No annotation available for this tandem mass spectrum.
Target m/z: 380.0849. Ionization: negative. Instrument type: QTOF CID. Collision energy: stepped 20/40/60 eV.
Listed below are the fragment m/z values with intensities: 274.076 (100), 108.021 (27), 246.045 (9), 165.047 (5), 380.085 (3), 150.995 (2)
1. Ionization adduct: [M-H]-
2. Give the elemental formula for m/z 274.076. C14H13ClN3O-
3. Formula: C17H20ClN3O3S
4. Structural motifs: amide; benzene ring; pyrazole; aryl chloride
5. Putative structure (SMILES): CS(=O)(=O)CCn1ccc(NC(=O)C2(c3cccc(Cl)c3)CCC2)n1
